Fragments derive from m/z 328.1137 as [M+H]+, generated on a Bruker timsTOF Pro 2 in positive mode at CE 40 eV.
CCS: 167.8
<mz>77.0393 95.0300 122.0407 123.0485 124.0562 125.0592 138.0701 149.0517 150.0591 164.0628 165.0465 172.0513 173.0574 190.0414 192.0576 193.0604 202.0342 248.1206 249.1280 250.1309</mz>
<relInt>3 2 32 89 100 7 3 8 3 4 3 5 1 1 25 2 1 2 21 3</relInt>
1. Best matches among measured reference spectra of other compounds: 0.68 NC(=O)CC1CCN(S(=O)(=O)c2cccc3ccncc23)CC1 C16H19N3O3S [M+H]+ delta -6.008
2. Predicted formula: C14H18FN3O3S
3. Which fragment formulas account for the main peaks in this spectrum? 249.1280 C13H16FN3O+, 192.0576 C9H7FN3O+, 164.0628 C8H7FN3+, 124.0562 C7H7FN+, 122.0407 C7H5FN+
4. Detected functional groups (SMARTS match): aniline nitrogen, sulfonamide, benzene ring, aryl fluoride
5. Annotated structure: CC(C)(C)c1nc(CN(c2ccccc2F)S(C)(=O)=O)no1
